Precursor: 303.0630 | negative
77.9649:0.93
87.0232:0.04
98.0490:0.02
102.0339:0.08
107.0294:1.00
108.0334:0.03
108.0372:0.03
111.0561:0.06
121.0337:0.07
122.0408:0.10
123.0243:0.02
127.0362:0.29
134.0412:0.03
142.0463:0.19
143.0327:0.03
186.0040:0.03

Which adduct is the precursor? [M-H]-. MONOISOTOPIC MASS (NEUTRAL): 304.0693. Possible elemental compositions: C14H12N2O6 (+2.4 ppm), C12H14F2N2O3S (+3.1 ppm), C11H16N2O6S (-8.7 ppm); 66 CHNOPSFCl formulas within 10 ppm. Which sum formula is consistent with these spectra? C12H14F2N2O3S. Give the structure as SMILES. Cc1cc(F)c(S(=O)(=O)NC2CC(=O)N(C)C2)cc1F. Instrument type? Bruker timsTOF Pro 2. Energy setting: 60 eV. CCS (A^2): 176.6.
